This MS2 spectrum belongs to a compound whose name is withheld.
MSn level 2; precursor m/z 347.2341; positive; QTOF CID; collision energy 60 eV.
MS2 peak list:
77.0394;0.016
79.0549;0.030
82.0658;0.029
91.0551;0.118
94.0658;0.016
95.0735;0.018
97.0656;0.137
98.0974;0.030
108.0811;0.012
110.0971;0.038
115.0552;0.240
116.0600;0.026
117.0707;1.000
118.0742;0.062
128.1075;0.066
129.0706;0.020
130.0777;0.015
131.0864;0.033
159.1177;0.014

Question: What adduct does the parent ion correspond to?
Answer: [M+H]+
Question: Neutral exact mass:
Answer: 346.2256
Question: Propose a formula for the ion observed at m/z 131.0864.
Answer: C10H11+
Question: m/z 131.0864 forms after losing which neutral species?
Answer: C10H20N2O3
Question: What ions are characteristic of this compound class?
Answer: 91.0551 = benzyl/tropylium
Question: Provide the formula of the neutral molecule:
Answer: C20H30N2O3
Question: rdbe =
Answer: 7
Question: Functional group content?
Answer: alcohol; urea; benzene ring
Question: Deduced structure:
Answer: CC1CCCc2ccccc2C1NC(=O)N(C)CC1(O)CCOCC1
